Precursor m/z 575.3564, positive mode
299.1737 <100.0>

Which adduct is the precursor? [2M+Na]+
MolecularFormula: C16H24N2O2
Peak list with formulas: 299.1737 C16H24N2NaO2+
MS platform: Bruker timsTOF Pro 2
CE: 20/40/60 eV combined
Collision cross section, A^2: 243.3
